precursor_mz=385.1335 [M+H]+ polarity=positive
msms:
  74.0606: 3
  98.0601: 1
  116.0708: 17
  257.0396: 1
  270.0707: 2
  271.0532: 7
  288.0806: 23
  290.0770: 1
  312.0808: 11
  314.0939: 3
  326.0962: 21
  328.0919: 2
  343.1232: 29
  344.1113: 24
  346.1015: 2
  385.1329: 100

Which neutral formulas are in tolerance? C19H20N4O3S (+1.6 ppm), C17H22F5O2P (-4.0 ppm), C14H20F4N4O2S (+5.0 ppm), C13H24F4O6S (+8.5 ppm); 132 CHNOPSFCl formulas within 10 ppm
Which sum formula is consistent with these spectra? C19H20N4O3S
For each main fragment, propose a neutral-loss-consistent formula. 343.1232 C17H19N4O2S+, 326.0962 C17H16N3O2S+, 288.0806 C14H14N3O2S+
Resolved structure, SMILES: CC(=O)N1CC(NC(=O)c2cc(-c3cc(C)sc3C)nc3onc(C)c23)C1
Identify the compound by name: N-(1-acetylazetidin-3-yl)-6-(2,5-dimethylthiophen-3-yl)-3-methyl-[1,2]oxazolo[5,4-b]pyridine-4-carboxamide
Instrument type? Bruker timsTOF Pro 2
Energy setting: 20 eV
CCS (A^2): 197.0
